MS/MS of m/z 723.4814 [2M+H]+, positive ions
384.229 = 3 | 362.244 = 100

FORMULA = C20H31N3O3
FRAGMENTS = 362.244 C20H32N3O3+
INSTRUMENT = Bruker timsTOF Pro 2
COLLISION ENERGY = 20 eV
CCS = 275.7
